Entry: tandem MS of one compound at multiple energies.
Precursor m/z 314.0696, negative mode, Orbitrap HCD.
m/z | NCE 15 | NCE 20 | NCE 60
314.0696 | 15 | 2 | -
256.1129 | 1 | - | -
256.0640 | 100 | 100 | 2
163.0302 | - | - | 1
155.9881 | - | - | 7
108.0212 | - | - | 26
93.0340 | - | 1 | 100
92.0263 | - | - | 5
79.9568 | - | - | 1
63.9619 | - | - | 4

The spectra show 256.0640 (C11H14NO4S-) as the strongest signal at low energy, with 93.0340 (C6H5O-) taking its place at high energy.
ADDUCT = [M-H]-
FRAGMENTS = 256.0640 C11H14NO4S-; 93.0340 C6H5O-
FORMULA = C13H17NO6S
SMILES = C1OCCC1(C)NS(=O)(=O)c1ccc(OCC(=O)O)cc1
